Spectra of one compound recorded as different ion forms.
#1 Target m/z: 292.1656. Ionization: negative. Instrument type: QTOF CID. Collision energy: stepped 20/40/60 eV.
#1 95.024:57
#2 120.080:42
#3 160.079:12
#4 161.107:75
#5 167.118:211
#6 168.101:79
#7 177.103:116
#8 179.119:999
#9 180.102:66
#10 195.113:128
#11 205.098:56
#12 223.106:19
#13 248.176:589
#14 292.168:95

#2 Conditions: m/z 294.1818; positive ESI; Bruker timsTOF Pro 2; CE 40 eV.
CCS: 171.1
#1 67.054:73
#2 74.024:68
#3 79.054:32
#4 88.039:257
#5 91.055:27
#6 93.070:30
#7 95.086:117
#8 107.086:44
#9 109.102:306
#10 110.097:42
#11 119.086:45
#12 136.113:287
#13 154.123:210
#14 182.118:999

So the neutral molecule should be 293.1729 from 292.1656 as [M-H]-, 293.1745 from 294.1818 as [M+H]+.
FORMULA: C15H23N3O3
FRAGMENTS: from the [M+H]+ precursor, 182.118 C10H16NO2+; 154.123 C9H16NO+; 136.113 C9H14N+; 109.102 C8H13+; 88.039 C3H6NO2+
SMILES: CCCc1noc(CN2C(C(=O)O)CC3CCCCC32)n1
